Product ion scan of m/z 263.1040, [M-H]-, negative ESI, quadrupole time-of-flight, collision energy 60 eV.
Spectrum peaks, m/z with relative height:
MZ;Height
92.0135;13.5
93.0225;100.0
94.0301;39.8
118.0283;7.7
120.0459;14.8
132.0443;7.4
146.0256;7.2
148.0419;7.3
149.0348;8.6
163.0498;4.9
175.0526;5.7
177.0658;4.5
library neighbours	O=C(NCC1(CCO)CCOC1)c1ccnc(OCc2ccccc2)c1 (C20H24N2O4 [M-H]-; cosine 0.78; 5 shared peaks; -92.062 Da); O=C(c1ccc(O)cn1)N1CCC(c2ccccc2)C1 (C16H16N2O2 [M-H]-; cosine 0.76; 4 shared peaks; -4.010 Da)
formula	C13H16N2O4
fragments	120.0459 C7H6NO-; 94.0301 C5H4NO-; 93.0225 C5H3NO-
rdbe	7
smiles	CC1CC(C(=O)O)CCN1C(=O)c1cncc(O)c1
